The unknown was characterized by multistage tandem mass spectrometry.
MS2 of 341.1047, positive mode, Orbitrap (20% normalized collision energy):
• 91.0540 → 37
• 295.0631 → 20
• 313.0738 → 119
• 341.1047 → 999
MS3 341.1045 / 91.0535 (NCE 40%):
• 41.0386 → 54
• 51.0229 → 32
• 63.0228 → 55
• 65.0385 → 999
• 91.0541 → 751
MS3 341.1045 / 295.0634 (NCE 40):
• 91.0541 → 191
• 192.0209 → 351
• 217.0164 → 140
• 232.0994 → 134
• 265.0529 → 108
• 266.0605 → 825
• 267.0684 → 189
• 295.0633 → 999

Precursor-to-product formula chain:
C19H18ClN2O2+, minus C12H11ClN2O2 gives C7H7+
C19H18ClN2O2+, minus C2H6O gives C17H12ClN2O+
{"adduct": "[M+H]+", "formula": "C19H17ClN2O2", "smiles": "CCOC(=O)c1cnc2c(Cl)cccc2c1NCc1ccccc1", "name": "ethyl 4-(benzylamino)-8-chloro-3-quinolinecarboxylate"}
